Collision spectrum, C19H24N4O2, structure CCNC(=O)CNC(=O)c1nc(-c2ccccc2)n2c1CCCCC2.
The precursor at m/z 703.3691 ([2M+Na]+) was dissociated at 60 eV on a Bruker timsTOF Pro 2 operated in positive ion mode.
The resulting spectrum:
262.153  3
290.130  6
302.129  4
363.180  100
